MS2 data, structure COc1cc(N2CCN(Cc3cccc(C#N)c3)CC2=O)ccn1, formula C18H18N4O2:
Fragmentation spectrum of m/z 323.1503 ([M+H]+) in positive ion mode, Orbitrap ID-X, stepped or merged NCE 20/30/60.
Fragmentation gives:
high (>30%): 137.0706 [C7H9N2O+] 151.0863 [C8H11N2O+] 295.1556 [C17H19N4O+] 323.1505 [C18H19N4O2+]. mid (5-30%): 108.0439 [C6H6NO+] 116.0490 [C8H6N+] 123.0673 159.0915 [C10H11N2+] 163.0866 [C9H11N2O+] 165.1023 [C9H13N2O+]. low (<5%): 80.0490 [C5H6N+] 110.0597 [C6H8NO+] 121.0391 [C6H5N2O+] 135.0548 [C7H7N2O+] 136.0627 [C7H8N2O+].
